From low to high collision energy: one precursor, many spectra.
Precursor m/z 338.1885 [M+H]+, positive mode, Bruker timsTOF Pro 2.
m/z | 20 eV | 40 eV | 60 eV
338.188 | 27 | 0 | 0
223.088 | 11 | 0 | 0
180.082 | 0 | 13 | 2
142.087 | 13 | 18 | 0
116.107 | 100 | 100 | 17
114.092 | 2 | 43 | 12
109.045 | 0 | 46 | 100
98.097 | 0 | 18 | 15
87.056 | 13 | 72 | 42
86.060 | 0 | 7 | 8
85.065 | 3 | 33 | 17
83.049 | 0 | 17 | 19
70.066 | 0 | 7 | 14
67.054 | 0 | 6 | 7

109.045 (C7H6F+) becomes the base peak at high energy, while 116.107 (C6H14NO+) holds that role at low energy.
{"fragments": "223.088 C11H12FN2O2+, 180.082 C10H11FNO+, 142.087 C7H12NO2+, 116.107 C6H14NO+, 114.092 C6H12NO+, 109.045 C7H6F+, 98.097 C6H12N+, 87.056 C3H7N2O+", "formula": "C17H24FN3O3", "smiles": "CN(CC1CCCO1)C(=O)NCCNC(=O)Cc1ccc(F)cc1"}
